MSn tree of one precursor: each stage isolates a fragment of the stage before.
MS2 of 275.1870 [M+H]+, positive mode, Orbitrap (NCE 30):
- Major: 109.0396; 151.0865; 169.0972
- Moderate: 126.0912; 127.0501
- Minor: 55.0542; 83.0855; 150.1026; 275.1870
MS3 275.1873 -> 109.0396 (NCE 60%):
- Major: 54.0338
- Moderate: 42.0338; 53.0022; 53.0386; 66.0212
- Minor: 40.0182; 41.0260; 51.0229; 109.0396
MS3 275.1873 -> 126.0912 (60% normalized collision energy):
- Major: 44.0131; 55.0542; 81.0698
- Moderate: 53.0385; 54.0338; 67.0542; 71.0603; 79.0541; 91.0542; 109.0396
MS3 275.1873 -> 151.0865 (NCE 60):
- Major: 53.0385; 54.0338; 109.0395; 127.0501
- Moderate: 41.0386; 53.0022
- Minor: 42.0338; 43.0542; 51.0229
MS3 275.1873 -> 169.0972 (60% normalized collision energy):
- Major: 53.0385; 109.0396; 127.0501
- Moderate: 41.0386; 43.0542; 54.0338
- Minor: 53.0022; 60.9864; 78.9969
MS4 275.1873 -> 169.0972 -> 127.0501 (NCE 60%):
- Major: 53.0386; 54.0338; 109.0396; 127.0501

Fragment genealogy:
C15H23N4O+ -(C10H18N2)-> C5H5N2O+
C15H23N4O+ -(C7H12N2)-> C8H11N2O+
1. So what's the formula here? C15H22N4O
2. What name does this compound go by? 3-cyclohexyl-5-[5-methyl-1-(propan-2-yl)-1H-pyrazol-3-yl]-1,2,4-oxadiazole
3. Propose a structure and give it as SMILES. Cc1cc(-c2nc(C3CCCCC3)no2)nn1C(C)C
